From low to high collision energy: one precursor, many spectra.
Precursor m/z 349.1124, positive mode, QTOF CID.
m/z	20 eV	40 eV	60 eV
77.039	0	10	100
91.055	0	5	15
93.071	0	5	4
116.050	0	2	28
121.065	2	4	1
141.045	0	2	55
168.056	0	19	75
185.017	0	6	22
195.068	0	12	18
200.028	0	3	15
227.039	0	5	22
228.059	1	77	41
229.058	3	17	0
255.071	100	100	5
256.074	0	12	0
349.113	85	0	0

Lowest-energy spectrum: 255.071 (C13H11N4S+) on top. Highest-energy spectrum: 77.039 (C6H5+) on top.
{"adduct": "[M+H]+", "formula": "C19H16N4OS", "smiles": "c1ccc(OCCSc2ncnc3c2cnn3-c2ccccc2)cc1"}
